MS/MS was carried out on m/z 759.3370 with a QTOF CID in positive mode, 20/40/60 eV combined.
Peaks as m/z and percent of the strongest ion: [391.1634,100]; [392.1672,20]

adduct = [2M+Na]+
neutral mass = 368.1736
formula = C21H24N2O4
fragments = 391.1634 C21H24N2NaO4+
rdbe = 11
